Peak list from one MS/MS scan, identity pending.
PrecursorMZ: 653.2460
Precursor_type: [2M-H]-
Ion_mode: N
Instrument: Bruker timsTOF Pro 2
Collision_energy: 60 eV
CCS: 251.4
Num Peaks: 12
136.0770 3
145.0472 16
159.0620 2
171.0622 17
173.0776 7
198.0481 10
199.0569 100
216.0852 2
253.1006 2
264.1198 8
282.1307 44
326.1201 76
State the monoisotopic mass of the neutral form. 327.1271
Which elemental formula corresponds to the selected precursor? C38H35F2N2O6-
Assign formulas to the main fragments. 326.1201 C19H17FNO3-; 264.1198 C18H15FN-; 199.0569 C13H8FO-; 198.0481 C13H7FO-; 173.0776 C12H10F-; 136.0770 C8H10NO-
Q: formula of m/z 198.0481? C13H7FO-
Empirical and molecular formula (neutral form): C19H18FNO3
IHD? 11
Substructures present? carboxylic acid, amide, benzene ring, piperidine, pyrrolidine, aryl fluoride
Library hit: (1R,5S,6R)-3-[3-(4-fluoronaphthalen-1-yl)propanoyl]-3-azabicyclo[3.1.0]hexane-6-carboxylic acid
Putative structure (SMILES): O=C(O)C1C2CN(C(=O)CCc3ccc(F)c4ccccc34)CC21
